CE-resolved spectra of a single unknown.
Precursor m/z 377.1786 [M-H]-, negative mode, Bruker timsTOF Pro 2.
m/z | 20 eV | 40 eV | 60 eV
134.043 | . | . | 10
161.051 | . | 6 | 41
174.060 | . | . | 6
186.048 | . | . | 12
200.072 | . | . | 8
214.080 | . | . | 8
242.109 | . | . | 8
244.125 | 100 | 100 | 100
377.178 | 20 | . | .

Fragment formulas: 244.125 C14H15FN3-, 186.048 C10H5FN3-, 161.051 C9H6FN2-. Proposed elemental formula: C22H23FN4O. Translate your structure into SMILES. Cc1ccc(CC(=O)N2CCCCC2c2ncc(-c3cccc(F)c3)[nH]2)cn1.
